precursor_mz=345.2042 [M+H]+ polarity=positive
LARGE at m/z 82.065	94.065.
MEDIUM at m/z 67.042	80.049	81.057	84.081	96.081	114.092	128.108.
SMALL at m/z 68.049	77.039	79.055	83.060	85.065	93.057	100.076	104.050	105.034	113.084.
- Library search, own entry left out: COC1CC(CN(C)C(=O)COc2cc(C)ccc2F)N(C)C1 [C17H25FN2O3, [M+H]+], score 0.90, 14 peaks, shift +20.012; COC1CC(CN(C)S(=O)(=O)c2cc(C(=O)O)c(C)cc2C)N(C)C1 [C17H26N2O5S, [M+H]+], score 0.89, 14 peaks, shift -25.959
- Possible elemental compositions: C17H24N6O2 (+2.5 ppm), C14H28ClF3N4 (+4.3 ppm), C13H30ClFN4O3 (-6.2 ppm), C16H28N2O6 (+6.4 ppm), C15H23F3N6 (+9.6 ppm); 38 CHNOPSFCl formulas within 10 ppm
- What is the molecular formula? C17H24N6O2
- Count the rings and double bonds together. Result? 9
- Write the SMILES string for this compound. COC1CC(CN(C)C(=O)Cn2nnc(-c3ccccc3)n2)N(C)C1
- Instrument: Bruker timsTOF Pro 2
- Which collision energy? 60 eV
- Collision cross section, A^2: 183.6
